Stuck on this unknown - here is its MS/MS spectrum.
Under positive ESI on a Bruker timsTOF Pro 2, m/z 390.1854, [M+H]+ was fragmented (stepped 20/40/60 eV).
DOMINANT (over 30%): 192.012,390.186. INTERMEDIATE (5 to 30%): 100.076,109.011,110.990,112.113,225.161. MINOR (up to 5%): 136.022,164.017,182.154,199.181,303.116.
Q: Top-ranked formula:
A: C20H27N3O3S
Q: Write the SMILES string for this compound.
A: C1COCCN1CCC1CCN(C(=O)Cc2coc(-c3cccs3)n2)CC1
